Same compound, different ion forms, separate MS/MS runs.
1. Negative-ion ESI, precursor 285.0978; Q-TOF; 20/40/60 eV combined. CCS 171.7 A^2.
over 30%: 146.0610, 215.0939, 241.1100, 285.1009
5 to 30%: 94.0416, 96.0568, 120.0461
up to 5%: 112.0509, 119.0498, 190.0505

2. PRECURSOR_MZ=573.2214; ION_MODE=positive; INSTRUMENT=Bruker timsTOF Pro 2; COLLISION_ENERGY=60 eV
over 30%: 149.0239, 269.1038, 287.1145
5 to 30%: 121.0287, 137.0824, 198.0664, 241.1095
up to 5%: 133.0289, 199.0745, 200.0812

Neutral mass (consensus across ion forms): 286.1051 from 285.0978 as [M-H]-; 286.1071 from 573.2214 as [2M+H]+
Question: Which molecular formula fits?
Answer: C14H14N4O3
Question: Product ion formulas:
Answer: from the [M-H]- precursor, 241.1100 C13H13N4O-, 215.0939 C11H11N4O-, 146.0610 C9H8NO-, 120.0461 C7H6NO-, 96.0568 C4H6N3-
Question: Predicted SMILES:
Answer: Cc1nnc2n1CCN(C(=O)c1cccc(C(=O)O)c1)C2
